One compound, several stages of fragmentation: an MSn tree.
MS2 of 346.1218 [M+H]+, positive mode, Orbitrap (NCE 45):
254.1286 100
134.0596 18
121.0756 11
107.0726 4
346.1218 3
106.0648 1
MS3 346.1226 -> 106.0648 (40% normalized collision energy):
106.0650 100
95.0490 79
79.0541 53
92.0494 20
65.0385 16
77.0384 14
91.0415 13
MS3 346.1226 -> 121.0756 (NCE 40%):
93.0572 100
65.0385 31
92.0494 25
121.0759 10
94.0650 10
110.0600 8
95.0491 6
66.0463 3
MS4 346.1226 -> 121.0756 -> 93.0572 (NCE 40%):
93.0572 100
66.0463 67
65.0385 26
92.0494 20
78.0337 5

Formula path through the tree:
C17H20N3O3S+ -(C10H12N2O3S)-> C7H8N+
C17H20N3O3S+ -(C10H11NO3S)-> C7H9N2+ -(CH2N)-> C6H7N+
- Best-fit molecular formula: C17H19N3O3S
- Elucidated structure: Cc1ccc(CC(=O)Nc2cccc(N3CCCS3(=O)=O)c2)cn1
